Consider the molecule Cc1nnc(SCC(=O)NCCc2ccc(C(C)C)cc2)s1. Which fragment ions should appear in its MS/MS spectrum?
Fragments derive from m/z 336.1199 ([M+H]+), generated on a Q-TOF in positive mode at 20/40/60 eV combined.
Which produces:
(97.0401,53)
(101.0174,22) "C3H5N2S+"
(105.0703,30) "C8H9+"
(144.9892,23) "C4H5N2S2+"
(147.1173,68) "C11H15+"
(172.9845,1000) "C5H5N2OS2+"
(336.1211,59) "C16H22N3OS2+"
Ion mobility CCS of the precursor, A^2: 180.3
